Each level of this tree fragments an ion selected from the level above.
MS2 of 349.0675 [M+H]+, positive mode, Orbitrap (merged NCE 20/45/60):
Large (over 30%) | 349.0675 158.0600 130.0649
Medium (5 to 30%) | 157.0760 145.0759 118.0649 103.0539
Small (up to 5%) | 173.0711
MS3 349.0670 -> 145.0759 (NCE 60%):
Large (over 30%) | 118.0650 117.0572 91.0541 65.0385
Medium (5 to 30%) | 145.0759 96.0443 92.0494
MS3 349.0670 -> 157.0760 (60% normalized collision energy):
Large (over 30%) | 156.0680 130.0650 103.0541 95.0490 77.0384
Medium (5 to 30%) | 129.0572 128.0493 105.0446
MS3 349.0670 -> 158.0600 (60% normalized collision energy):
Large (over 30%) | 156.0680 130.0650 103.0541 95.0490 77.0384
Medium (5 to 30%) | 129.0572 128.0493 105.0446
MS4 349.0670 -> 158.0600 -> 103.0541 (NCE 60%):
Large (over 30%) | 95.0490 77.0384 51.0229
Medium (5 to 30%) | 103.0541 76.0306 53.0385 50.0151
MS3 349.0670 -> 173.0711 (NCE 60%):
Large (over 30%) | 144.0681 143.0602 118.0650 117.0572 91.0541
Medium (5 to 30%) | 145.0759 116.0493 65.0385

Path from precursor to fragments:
C16H17N2O3S2+ -(C7H8O3S2)-> C9H9N2+
C16H17N2O3S2+ -(C6H8O3S2)-> C10H9N2+
C16H17N2O3S2+ -(C6H9NO2S2)-> C10H8NO+ -(C2HNO)-> C8H7+
C16H17N2O3S2+ -(C6H8O2S2)-> C10H9N2O+
FORMULA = C16H16N2O3S2
SMILES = CCc1ccc(S(=O)(=O)NCc2cccnc2-c2ccco2)s1
